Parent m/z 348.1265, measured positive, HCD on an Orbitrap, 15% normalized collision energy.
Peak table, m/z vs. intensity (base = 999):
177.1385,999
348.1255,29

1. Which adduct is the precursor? [M+H]+
2. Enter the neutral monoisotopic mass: 347.1201
3. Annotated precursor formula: C18H20ClFN3O+
4. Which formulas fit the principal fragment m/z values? 177.1385 C11H17N2+
5. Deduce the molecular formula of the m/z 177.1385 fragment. C11H17N2+
6. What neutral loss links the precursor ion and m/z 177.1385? C7H3ClFNO
7. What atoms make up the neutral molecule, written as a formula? C18H19ClFN3O
8. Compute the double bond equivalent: 10
9. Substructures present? aniline nitrogen, urea, benzene ring, piperazine, aryl fluoride, aryl chloride
10. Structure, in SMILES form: Cc1ccccc1N1CCN(C(=O)Nc2ccc(F)c(Cl)c2)CC1
